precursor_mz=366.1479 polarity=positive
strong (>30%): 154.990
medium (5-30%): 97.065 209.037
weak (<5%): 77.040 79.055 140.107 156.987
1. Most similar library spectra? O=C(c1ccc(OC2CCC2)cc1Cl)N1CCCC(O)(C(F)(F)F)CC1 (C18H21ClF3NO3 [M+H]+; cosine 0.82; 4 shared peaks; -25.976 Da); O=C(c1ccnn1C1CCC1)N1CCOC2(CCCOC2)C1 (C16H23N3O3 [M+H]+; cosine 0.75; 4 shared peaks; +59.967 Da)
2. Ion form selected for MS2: [M+H]+
3. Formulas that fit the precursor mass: C14H27ClF3NO2S (+0.9 ppm), C19H24ClNO4 (+3.4 ppm), C13H25ClN5O3P (+6.2 ppm), C13H19N9O2S (+6.5 ppm); 79 CHNOPSFCl formulas within 10 ppm
4. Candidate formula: C19H24ClNO4
5. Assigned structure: O=C(c1ccc(OC2CCC2)cc1Cl)N1CCOC2(CCCOC2)C1
6. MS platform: Bruker timsTOF Pro 2
7. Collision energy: 40 eV
